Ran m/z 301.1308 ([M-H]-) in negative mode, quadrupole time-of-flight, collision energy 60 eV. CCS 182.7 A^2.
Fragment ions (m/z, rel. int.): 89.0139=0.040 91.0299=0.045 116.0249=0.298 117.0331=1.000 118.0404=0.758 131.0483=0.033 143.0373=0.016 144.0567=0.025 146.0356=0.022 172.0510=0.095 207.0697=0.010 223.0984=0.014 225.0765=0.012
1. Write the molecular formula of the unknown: C15H18N4O3
2. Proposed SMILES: COC(=O)C1CC(C)CCN1C(=O)c1ccnc2[nH]cnc12
